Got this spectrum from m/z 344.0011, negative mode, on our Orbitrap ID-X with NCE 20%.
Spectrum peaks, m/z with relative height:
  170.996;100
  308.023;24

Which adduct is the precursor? [M+Cl]-. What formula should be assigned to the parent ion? C13H9Cl2FN3O3-. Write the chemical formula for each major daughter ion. 308.023 C13H8ClFN3O3-; 170.996 C6H4ClN2O2-. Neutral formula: C13H9ClFN3O3. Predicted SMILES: O=C(Nc1ccc(F)cc1)Nc1ccc(Cl)c([N+](=O)[O-])c1. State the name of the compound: DTHIB.
